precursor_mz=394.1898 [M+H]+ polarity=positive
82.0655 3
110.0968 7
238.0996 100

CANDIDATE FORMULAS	C20H28ClN3O3 (+1.5 ppm), C14H29F2NO9 (+3.8 ppm), C16H29F5NO2P (-7.8 ppm), C12H29ClFN5O6 (+8.9 ppm); 82 CHNOPSFCl formulas within 10 ppm
FORMULA	C20H28ClN3O3
PRECURSOR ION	C20H29ClN3O3+
FRAGMENTS	238.0996 C13H17ClNO+, 110.0968 C7H12N+
SMILES	CC(=O)N1CCN(C(=O)CN2CCCC(COc3ccccc3Cl)C2)CC1
INSTRUMENT	Bruker timsTOF Pro 2
COLLISION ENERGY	40 eV
CCS	195.0
